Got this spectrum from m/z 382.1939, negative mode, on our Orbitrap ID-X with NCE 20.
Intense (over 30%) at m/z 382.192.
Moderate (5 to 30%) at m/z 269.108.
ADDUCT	[M-H]-
FORMULA	C22H26FN3O2
PRECURSOR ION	C22H25FN3O2-
SMILES	c1(C(=O)NCC(C)(C)C)ccc(-c2cc(C(=O)NC3CC3)cc(F)c2C)nc1
NAME	Losmapimod
